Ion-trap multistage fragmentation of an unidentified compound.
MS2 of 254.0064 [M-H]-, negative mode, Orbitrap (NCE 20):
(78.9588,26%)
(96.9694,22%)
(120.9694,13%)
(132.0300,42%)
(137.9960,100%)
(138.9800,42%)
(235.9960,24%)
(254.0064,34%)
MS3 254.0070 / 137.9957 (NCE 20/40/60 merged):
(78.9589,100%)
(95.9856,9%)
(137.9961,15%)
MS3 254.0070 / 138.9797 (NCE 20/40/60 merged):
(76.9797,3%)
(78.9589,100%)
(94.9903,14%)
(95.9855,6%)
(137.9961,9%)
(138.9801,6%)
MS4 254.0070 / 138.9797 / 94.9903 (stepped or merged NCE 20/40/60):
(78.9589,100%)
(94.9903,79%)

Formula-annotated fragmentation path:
C6H9NO8P-, minus C4H4O4 gives C2H5NO4P-
1. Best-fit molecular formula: C6H10NO8P
2. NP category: Amino acids and Peptides > Small peptides
3. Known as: Sparfosic acid
4. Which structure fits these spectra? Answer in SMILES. O=C(O)CC(NC(=O)CP(=O)(O)O)C(=O)O
5. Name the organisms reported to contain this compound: Arabidopsis thaliana
